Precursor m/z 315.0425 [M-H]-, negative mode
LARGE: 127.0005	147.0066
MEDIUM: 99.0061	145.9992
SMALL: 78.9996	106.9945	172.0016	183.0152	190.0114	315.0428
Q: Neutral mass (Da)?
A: 316.0493
Q: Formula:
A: C13H11F3N2O2S
Q: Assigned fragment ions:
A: 147.0066 C6H2F3O-; 145.9992 C6HF3O-; 127.0005 C6HF2O-
Q: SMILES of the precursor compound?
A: s1c(C)nc(CNC(=O)c2cc(F)c(F)c(O)c2F)c1C
Q: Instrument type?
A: Bruker timsTOF Pro 2
Q: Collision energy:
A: 40 eV
Q: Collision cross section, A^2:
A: 172.7
